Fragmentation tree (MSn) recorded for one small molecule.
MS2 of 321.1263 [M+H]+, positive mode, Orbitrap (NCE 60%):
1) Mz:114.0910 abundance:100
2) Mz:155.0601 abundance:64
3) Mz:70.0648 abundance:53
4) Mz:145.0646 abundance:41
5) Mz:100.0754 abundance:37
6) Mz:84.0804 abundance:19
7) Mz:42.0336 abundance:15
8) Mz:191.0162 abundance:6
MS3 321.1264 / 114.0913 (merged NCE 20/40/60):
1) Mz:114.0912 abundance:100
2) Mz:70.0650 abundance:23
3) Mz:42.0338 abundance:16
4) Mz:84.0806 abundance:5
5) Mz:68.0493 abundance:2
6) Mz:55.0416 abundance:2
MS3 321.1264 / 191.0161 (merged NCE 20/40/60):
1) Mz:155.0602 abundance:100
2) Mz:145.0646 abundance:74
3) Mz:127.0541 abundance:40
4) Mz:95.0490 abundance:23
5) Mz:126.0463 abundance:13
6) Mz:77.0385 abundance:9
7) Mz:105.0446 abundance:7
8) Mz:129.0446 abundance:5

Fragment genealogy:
C16H21N2O3S+, minus C10H9NO2S gives C6H12NO+
C16H21N2O3S+, minus C6H14N2O gives C10H7O2S+
Q: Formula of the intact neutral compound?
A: C16H20N2O3S
Q: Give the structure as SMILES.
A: O=S(=O)(NCCN1CCOCC1)c1ccc2ccccc2c1
